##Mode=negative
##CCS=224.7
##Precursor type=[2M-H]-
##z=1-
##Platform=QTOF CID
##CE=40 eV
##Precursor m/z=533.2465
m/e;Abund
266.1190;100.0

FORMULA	C14H18FNO3
PRECURSOR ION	C28H35F2N2O6-
